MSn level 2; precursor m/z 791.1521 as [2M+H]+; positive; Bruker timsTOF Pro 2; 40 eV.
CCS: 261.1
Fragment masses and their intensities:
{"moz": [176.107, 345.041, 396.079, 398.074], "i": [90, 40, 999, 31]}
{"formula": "C15H17N5O4S2", "smiles": "CC(C)c1nnc2ccc(NS(=O)(=O)c3ccc(S(N)(=O)=O)cc3)cn12", "name": "N1-[3-(propan-2-yl)-[1,2,4]triazolo[4,3-a]pyridin-6-yl]benzene-1,4-disulfonamide"}
